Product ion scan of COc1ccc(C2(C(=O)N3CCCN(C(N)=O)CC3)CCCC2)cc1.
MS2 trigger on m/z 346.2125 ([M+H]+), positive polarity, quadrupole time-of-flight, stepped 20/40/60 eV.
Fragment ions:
30-100%: 175.1128 / 121.0650
5-30%: 101.1076 / 144.1135
0-5%: 346.2124 / 134.0730
